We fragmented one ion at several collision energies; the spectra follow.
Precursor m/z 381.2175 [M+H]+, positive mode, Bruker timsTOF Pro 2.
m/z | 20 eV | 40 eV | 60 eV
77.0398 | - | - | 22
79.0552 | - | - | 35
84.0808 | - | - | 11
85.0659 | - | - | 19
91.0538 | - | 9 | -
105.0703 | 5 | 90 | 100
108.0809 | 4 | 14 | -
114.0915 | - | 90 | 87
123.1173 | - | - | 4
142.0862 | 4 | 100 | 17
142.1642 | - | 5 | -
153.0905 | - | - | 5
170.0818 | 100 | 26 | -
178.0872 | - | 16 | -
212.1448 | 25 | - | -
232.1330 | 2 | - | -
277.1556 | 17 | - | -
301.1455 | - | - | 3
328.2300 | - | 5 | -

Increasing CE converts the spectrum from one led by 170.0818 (C8H12NO3+) to one led by 105.0703 (C8H9+).
{"formula": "C23H28N2O3", "smiles": "CC(c1ccccc1)N(Cc1ccccc1)C(=O)CN1CCCCC(O)C1=O"}
